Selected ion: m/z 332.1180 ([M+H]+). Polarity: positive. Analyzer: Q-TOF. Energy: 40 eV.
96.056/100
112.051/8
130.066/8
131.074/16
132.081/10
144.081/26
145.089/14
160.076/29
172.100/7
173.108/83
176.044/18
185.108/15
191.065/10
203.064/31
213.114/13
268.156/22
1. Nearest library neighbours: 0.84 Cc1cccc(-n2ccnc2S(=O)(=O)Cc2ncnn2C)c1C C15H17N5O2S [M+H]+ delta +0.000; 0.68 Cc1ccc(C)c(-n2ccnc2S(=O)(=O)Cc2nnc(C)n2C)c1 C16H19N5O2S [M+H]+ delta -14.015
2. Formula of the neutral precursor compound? C15H17N5O2S
3. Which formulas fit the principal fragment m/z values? 203.064 C11H11N2S+, 191.065 C10H11N2S+, 173.108 C11H13N2+, 172.100 C11H12N2+, 96.056 C4H6N3+
4. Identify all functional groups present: sulfone, benzene ring, imidazole
5. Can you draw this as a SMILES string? Cc1cc(C)cc(-n2ccnc2S(=O)(=O)Cc2ncnn2C)c1
